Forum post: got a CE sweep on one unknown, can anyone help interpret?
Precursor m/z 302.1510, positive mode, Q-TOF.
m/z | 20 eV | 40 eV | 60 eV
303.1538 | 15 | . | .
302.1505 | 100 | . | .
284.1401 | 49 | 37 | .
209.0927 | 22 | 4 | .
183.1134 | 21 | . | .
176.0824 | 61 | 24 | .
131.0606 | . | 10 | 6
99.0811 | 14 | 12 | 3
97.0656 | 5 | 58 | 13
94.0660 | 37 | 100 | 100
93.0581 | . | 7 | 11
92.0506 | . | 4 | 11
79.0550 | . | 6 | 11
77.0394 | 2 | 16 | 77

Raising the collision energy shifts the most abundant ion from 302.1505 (C16H20N3O3+) to 94.0660 (C6H8N+).
ADDUCT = [M+H]+
FRAGMENTS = 284.1401 C16H18N3O2+, 209.0927 C10H13N2O3+, 183.1134 C9H15N2O2+, 176.0824 C9H10N3O+, 99.0811 C6H11O+, 97.0656 C6H9O+, 94.0660 C6H8N+, 93.0581 C6H7N+
FORMULA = C16H19N3O3
SMILES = CC1COCCC1c1nc(CC(=O)Nc2ccccc2)no1
